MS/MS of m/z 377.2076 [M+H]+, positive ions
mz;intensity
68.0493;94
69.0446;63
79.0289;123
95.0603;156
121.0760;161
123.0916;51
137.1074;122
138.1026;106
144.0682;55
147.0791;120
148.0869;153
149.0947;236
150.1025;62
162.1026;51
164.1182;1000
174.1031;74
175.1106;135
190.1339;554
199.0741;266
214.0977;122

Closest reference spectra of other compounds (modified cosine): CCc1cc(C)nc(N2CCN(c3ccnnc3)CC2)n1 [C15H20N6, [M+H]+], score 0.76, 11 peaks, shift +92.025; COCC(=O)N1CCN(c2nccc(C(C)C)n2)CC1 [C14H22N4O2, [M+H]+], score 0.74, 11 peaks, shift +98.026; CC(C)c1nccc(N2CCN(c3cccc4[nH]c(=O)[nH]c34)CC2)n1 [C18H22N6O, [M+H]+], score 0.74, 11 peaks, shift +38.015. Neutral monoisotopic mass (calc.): 376.2012. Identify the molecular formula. C21H24N6O. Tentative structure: n1c(N2CCN(c3cc(=O)[nH]nc3-c3ccccc3)CC2)ccnc1C(C)C. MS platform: Orbitrap ID-X. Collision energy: NCE 60%.
